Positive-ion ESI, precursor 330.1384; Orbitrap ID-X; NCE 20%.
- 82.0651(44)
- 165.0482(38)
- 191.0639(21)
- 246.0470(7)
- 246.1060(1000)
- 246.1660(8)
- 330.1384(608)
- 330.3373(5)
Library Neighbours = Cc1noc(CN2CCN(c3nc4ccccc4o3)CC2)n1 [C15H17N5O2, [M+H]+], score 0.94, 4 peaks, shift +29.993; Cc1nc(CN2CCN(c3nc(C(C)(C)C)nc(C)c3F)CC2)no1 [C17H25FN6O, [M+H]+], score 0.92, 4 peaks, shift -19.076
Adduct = [M+H]+
Formula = C16H19N5OS
Fragments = 246.1060 C13H16N3S+; 165.0482 C8H9N2S+; 82.0651 C5H8N+
Groups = tertiary amine, benzene ring, piperazine, thiazole
Smiles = Cc1nnc(CN2CCN(c3nc4c(C)cccc4s3)CC2)o1
Name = 4-methyl-2-{4-[(5-methyl-1,3,4-oxadiazol-2-yl)methyl]piperazin-1-yl}-1,3-benzothiazole
